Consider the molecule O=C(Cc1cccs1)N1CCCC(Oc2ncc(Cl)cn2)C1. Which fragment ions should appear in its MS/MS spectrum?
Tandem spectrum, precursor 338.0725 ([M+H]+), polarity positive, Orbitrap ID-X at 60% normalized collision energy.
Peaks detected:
mass/charge|relative abundance|annotation
55.0539|2|C4H7+
56.0492|9|C3H6N+
67.0538|3|C5H7+
84.0803|100|C5H10N+
97.0102|18|C5H5S+
110.0596|4|C6H8NO+
